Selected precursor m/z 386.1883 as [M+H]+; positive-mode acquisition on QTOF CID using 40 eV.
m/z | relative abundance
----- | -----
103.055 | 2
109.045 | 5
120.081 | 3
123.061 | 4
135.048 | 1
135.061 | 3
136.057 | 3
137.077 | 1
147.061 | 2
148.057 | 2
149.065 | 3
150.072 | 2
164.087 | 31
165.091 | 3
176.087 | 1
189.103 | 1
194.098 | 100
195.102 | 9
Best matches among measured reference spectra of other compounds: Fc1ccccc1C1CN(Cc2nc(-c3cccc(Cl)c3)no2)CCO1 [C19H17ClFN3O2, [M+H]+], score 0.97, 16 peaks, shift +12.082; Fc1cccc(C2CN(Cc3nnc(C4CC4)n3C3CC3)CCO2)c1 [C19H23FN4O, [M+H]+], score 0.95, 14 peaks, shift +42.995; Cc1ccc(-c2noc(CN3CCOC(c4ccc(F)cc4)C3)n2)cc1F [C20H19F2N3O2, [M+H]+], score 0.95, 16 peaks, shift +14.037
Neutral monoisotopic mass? 385.1802
Formulas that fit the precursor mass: C21H24FN3O3 (+2.2 ppm), C9H24F5N9S (+3.8 ppm), C14H27N9S2 (-5.3 ppm), C20H32ClNO2S (-8.3 ppm), C11H28ClN9O2S (+9.1 ppm); 74 CHNOPSFCl formulas within 10 ppm
Provide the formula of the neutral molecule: C21H24FN3O3
MS2 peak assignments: 194.098 C11H13FNO+, 164.087 C10H11FN+, 109.045 C7H6F+
Rings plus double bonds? 11
functional_groups: amide; tertiary amine; benzene ring; morpholine; aryl fluoride
Can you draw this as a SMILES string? O1CCN(CC(=O)NC(C(=O)NC)c2ccccc2)CC1c1cccc(F)c1
